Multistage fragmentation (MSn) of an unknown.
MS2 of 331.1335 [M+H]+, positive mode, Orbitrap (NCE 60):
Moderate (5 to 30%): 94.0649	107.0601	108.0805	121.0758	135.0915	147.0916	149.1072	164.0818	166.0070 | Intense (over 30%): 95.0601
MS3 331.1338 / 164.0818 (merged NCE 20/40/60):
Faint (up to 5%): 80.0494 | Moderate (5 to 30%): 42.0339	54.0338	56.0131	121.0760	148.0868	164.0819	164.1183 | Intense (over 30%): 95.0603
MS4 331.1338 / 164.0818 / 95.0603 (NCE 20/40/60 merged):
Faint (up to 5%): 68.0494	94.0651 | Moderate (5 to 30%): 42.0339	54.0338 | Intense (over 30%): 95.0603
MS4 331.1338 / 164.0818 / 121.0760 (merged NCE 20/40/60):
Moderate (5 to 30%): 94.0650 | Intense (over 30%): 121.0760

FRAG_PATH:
C15H19N6OS+, minus C7H9N3S gives C8H10N3O+, minus C3H3NO gives C5H7N2+
C15H19N6OS+, minus C7H9N3S gives C8H10N3O+, minus CHNO gives C7H9N2+
Question: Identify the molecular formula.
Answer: C15H18N6OS
Question: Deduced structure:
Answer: n1cc(C2CCN(C(=O)Nc3snc(C)c3C#N)CC2)cn1C
